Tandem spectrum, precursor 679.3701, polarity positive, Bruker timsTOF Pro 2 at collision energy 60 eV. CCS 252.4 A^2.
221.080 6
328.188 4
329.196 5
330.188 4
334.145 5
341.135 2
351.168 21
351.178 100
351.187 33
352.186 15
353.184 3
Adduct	[2M+Na]+
Neutral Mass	328.1899
Formula	C18H24N4O2
Name	1-(5,6-diethyl-1,2,4-triazin-3-yl)-5-(3-methoxyphenyl)pyrrolidin-3-ol
Smiles	c1(C2CC(O)CN2c2nnc(CC)c(CC)n2)cccc(OC)c1
